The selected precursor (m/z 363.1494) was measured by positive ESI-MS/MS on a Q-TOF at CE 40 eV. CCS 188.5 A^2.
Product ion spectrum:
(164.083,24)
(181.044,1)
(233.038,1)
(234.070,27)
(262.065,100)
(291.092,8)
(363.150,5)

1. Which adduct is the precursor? [M+H]+
2. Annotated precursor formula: C17H23N4O3S+
3. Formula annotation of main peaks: 291.092 C13H15N4O2S+; 262.065 C12H12N3O2S+; 234.070 C11H12N3OS+
4. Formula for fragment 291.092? C13H15N4O2S+
5. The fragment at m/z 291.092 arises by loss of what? C4H8O
6. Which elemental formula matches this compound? C17H22N4O3S
7. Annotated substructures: amide; methoxy; thiazole
8. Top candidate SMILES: COC1(C)CN(C(=O)c2sc(-c3c(C)c(C)nn(C)c3=O)nc2C)C1
